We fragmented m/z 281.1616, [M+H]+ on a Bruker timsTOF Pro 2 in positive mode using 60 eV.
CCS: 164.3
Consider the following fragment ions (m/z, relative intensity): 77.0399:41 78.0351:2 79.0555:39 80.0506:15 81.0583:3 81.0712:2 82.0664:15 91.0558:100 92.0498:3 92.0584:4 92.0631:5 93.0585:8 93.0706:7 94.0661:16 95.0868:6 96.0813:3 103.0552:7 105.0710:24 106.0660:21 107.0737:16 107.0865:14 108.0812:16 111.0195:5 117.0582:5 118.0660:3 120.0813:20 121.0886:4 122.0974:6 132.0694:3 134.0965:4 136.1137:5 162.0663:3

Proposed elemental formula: C13H20N4O3. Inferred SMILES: Cc1nc(C(=O)NCC2(CO)CC23CCNCC3)no1.
